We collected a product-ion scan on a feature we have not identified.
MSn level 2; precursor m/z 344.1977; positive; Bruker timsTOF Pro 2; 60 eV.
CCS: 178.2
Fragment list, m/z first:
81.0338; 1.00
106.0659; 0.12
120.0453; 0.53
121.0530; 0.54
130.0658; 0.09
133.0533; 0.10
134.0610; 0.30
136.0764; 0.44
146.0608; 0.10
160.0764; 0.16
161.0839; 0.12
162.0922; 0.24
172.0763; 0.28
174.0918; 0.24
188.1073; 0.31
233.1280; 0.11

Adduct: [M+H]+
Formula: C19H25N3O3
Smiles: C1CN(c2ccccc2OC)CC1CNC(=O)N(C)Cc1ccco1
Name: 1-[(furan-2-yl)methyl]-3-{[1-(2-methoxyphenyl)pyrrolidin-3-yl]methyl}-1-methylurea
